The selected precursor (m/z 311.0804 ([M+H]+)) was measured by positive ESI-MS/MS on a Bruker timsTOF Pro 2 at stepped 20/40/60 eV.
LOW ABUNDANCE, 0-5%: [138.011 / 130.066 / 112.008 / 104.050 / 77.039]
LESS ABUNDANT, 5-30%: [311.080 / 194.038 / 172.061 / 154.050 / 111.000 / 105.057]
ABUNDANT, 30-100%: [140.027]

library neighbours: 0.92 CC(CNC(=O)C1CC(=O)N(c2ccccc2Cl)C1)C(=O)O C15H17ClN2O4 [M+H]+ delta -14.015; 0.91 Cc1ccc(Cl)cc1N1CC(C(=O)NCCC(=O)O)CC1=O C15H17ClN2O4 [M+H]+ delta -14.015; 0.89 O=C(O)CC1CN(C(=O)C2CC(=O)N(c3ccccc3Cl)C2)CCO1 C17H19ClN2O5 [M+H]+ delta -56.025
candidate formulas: C14H21Cl2FS (+2.0 ppm), C14H15ClN2O4 (+3.5 ppm), C12H11FN4O5 (+5.7 ppm), C13H10N8S (-5.8 ppm); 67 CHNOPSFCl formulas within 10 ppm
formula: C14H15ClN2O4
rdbe: 8
smiles: O=C(O)CCNC(=O)C1CC(=O)N(c2ccc(Cl)cc2)C1
